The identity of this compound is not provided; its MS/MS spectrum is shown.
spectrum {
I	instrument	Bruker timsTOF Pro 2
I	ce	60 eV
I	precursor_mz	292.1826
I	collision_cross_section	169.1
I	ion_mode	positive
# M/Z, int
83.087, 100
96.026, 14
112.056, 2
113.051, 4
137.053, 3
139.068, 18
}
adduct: [M+H]+
formula: C16H22FN3O
smiles: CC1(C(=O)N2CCN(c3cccc(F)n3)CC2)CCCC1
